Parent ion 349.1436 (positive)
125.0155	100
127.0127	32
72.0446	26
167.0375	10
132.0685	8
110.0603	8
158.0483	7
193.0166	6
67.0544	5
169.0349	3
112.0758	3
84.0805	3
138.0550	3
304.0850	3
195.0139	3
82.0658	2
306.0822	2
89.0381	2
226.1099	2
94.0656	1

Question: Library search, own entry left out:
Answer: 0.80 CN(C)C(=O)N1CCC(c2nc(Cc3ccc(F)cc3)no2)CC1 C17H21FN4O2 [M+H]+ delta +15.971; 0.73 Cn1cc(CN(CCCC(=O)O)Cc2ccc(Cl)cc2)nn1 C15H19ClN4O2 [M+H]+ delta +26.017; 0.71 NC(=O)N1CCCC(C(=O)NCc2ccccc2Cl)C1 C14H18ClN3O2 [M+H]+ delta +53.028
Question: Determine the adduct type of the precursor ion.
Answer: [M+H]+
Question: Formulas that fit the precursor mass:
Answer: C20H22F2OS (+1.1 ppm), C17H21ClN4O2 (+2.9 ppm), C12H26F2N2O3S2 (+3.0 ppm); 82 CHNOPSFCl formulas within 10 ppm
Question: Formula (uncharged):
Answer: C17H21ClN4O2
Question: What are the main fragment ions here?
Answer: 193.0166 C9H6ClN2O+; 167.0375 C8H8ClN2+; 132.0685 C8H8N2+; 125.0155 C7H6Cl+; 112.0758 C6H10NO+; 110.0603 C6H8NO+; 72.0446 C3H6NO+; 67.0544 C5H7+
Question: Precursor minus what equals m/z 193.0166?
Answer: C8H16N2O
Question: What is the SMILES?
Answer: CN(C)C(=O)N1CCC(c2nc(Cc3ccc(Cl)cc3)no2)CC1
Question: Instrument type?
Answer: Bruker timsTOF Pro 2
Question: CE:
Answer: 40 eV
Question: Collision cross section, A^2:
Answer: 175.8
